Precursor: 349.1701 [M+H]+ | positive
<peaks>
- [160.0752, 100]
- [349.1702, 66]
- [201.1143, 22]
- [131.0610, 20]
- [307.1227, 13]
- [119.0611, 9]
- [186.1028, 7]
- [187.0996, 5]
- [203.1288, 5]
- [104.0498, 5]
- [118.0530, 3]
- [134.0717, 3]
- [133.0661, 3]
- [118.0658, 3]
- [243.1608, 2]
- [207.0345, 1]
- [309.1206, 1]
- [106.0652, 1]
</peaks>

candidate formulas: C17H24N4O2S (+2.4 ppm), C9H20F4N8O2 (-4.9 ppm), C16H29Cl2F3 (+8.6 ppm); 55 CHNOPSFCl formulas within 10 ppm
formula: C17H24N4O2S
fragments: 307.1227 C14H19N4O2S+; 203.1288 C11H15N4+; 201.1143 C11H13N4+; 186.1028 C11H12N3+
neutral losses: C3H6 (propene) to 307.1227
smiles: CC(C)n1cnnc1-c1ccccc1NS(=O)(=O)CC1CCCC1
instrument: Bruker timsTOF Pro 2
collision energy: stepped 20/40/60 eV
ccs: 182.9
